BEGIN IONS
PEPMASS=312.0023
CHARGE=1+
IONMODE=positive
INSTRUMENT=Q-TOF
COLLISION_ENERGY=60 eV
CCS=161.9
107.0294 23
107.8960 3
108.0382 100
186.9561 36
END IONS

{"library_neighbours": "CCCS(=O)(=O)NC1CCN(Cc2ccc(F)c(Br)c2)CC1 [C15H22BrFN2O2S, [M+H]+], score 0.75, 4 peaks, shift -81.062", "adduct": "[M+H-NH3]+", "neutral_mass": "328.0223", "formula": "C13H14BrFN2O2", "fragments": "186.9561 C7H5BrF+, 108.0382 C7H5F+, 107.0294 C7H4F+", "smiles": "Cc1c(Br)cc(F)cc1C(=O)NC1(C(N)=O)CCC1"}
